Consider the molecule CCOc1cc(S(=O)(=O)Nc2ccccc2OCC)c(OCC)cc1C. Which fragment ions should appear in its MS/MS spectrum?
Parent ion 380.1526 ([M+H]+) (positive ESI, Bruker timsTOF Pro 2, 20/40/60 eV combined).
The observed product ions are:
80.050:163[C5H6N+] 91.055:98[C7H7+] 108.045:572[C6H6NO+] 109.053:499[C6H7NO+] 109.065:83[C7H9O+] 123.045:287 124.052:365 136.076:193[C8H10NO+] 137.084:979[C8H11NO+] 151.076:221[C9H11O2+] 152.081:209 179.107:65[C11H15O2+] 180.115:999[C11H16O2+] 199.043:57[C9H11O3S+] 200.038:87[C8H10NO3S+] 380.153:81[C19H26NO5S+]
